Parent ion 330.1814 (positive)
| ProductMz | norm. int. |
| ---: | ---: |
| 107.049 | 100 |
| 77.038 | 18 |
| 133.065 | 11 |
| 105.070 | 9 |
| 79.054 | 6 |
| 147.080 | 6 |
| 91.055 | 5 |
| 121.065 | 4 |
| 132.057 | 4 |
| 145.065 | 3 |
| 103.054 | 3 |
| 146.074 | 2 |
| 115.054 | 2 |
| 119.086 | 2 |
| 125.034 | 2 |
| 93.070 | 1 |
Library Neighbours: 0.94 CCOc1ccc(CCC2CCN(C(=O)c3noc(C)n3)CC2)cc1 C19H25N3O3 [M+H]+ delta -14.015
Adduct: [M+H]+
Candidate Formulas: C18H23N3O3 (+0.6 ppm), C14H27F3NO2P (+3.0 ppm), C13H24ClN7O (+3.2 ppm), C14H19N9O (+8.7 ppm); 35 CHNOPSFCl formulas within 10 ppm
Formula: C18H23N3O3
Fragments: 133.065 C9H9O+; 107.049 C7H7O+; 105.070 C8H9+; 79.054 C6H7+; 77.038 C6H5+
Diagnostic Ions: 107.049 = hydroxybenzyl; 91.055 = benzyl/tropylium; 77.038 = phenyl
Smiles: Cc1cc(NC(=O)N2CCC(CCc3ccc(O)cc3)CC2)on1
Instrument: Bruker timsTOF Pro 2
Collision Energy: 60 eV
Ccs: 181.0
